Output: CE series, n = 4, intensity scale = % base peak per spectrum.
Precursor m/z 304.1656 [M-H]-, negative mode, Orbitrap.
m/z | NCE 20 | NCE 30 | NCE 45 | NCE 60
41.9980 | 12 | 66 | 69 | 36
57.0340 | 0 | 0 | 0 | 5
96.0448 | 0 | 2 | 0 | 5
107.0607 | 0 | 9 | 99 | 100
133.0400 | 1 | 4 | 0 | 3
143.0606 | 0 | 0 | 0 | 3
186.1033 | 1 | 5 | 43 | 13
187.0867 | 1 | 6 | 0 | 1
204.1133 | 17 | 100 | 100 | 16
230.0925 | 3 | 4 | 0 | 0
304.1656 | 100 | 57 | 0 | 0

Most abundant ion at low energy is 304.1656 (C16H22N3O3-); at high energy it is 107.0607 (C6H7N2-).
Assign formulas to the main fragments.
204.1133 C11H14N3O-, 186.1033 C11H12N3-, 107.0607 C6H7N2-, 41.9980 CNO-
From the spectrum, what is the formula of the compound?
C16H23N3O3
Structure, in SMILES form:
CC(C)(C)OC(=O)N1CCC(C(=O)Nc2ccccc2N)C1
